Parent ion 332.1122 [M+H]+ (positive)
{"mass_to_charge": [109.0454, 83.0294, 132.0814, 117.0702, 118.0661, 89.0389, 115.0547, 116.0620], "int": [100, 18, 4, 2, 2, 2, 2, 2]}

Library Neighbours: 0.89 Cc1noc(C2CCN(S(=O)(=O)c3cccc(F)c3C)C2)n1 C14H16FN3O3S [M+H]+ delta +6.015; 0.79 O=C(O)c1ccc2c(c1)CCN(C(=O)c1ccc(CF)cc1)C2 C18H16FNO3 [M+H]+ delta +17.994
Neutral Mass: 331.1042
Candidate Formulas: C18H18FNO2S (+2.1 ppm), C13H14ClN9 (-3.5 ppm), C10H14F5N5O2 (-5.6 ppm), C15H20Cl2FN3 (+9.3 ppm); 62 CHNOPSFCl formulas within 10 ppm
Formula: C18H18FNO2S
Smiles: O=C(CS(=O)Cc1ccc(F)cc1)N1CCc2ccccc2C1
Instrument: Bruker timsTOF Pro 2
Collision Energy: 60 eV
Ccs: 168.2
